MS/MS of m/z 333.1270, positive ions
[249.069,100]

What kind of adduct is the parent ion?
[M+H]+
What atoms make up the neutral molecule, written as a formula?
C17H20N2O3S
Formula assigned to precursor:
C17H21N2O3S+
Major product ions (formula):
249.069 C12H13N2O2S+
SMILES:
C(=O)(CCCC)Nc1ccc(NC(=O)c2cccs2)cc1OC
MS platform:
Orbitrap ID-X
CE:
NCE 20%
